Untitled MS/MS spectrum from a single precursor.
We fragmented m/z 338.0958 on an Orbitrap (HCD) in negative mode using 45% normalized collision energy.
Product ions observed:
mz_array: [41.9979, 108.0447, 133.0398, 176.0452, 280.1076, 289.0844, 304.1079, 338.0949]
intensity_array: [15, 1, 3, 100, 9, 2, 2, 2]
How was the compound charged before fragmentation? [M-H]-
Elemental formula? C18H17N3O2S
Top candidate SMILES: Cc1ccc(-c2nc(NC(=O)c3ccc(=O)n(C)c3)sc2C)cc1
